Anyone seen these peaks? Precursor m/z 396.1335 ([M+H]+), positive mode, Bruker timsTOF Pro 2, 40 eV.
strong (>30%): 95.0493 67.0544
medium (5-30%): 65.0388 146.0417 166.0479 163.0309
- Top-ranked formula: C19H17F4N3O2
- Functional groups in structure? amide, benzene ring, pyrrolidine, trifluoromethyl, aryl fluoride, alkyne
- Which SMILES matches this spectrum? CC(C)C#CC(=O)N1CCC(c2nc(-c3ccc(F)cc3)no2)(C(F)(F)F)C1
- Compound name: 1-{3-[3-(4-fluorophenyl)-1,2,4-oxadiazol-5-yl]-3-(trifluoromethyl)pyrrolidin-1-yl}-4-methylpent-2-yn-1-one
